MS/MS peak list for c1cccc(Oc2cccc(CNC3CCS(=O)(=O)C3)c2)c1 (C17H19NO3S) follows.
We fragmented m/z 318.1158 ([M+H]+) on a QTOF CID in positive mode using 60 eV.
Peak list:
strong, 30-100%: [182.072 [C13H10O+] 181.066 [C13H9O+] 168.058 [C12H8O+] 165.070 [C13H9+] 155.086 [C12H11+] 154.077 [C12H10+] 153.071 [C12H9+] 129.070 [C10H9+] 128.062 [C10H8+] 127.054 [C10H7+] 115.054 [C9H7+] 77.039 [C6H5+]]
